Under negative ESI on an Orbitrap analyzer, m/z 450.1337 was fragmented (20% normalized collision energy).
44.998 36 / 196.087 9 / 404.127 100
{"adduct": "[M+HCOO]-", "neutral_mass": "405.1356", "candidate_formulas": "C22H20ClN5O (-0.3 ppm), C22H28ClNS2 (+0.8 ppm), C16H21F2N3O7 (+1.8 ppm); 74 CHNOPSFCl formulas within 5 ppm", "formula": "C22H20ClN5O", "class": "Diazinanes / Piperazines", "smiles": "n1(Cc2ccc(C#N)cc2)cncc1CN1CCN(c2cccc(Cl)c2)C(=O)C1"}
